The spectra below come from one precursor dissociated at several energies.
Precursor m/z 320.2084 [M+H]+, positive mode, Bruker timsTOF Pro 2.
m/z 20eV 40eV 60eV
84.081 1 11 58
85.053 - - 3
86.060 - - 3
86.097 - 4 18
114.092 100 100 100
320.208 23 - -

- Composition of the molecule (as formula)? C16H25N5O2
- Candidate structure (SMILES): CCN1CCOCC1C(=O)N1CCN(c2nccnc2C)CC1
